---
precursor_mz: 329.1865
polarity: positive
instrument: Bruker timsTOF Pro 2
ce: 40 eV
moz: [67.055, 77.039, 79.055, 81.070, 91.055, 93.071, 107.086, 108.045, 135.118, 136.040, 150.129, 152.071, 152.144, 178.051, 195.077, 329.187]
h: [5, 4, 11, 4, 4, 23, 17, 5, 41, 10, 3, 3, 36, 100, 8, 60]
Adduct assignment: [M+H]+. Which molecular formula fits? C19H24N2O3. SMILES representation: CC(=O)Nc1ccc(O)c(C(=O)N2CC3CC4CC(C3)CC2C4)c1.
